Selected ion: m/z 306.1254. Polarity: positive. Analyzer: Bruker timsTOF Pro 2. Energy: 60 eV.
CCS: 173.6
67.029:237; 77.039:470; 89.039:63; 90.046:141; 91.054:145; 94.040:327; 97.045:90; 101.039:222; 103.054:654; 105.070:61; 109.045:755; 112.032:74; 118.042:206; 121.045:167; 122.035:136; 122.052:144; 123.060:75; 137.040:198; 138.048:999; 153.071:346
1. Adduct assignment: [M+H]+
2. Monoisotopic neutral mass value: 305.1176
3. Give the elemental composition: C15H16FN3O3
4. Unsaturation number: 9
5. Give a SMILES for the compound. C(=O)(OC)c1ccc(NC(C)c2ccc(OC)c(F)c2)nn1
